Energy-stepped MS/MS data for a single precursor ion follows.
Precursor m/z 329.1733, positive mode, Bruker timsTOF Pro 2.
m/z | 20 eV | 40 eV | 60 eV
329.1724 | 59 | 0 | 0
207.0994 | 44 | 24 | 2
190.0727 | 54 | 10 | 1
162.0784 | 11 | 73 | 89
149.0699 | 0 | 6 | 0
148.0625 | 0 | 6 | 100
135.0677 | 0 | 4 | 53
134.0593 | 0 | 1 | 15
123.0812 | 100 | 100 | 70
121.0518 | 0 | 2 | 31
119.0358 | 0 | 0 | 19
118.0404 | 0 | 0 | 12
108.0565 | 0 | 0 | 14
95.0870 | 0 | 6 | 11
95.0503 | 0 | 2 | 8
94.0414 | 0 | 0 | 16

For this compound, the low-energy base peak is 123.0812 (C8H11O+) and the high-energy base peak is 148.0625 (C6H6N5+).
Q: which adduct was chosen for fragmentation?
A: [M+H]+
Q: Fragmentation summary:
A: 207.0994 C8H11N6O+; 190.0727 C8H8N5O+; 162.0784 C7H8N5+; 148.0625 C6H6N5+; 134.0593 C8H8NO+; 123.0812 C8H11O+; 121.0518 C5H5N4+; 119.0358 C5H3N4+
Q: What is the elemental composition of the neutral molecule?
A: C16H20N6O2
Q: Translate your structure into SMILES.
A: Cc1cc(C(C)NC(=O)CN(C)c2ncnc3nc[nH]c23)c(C)o1
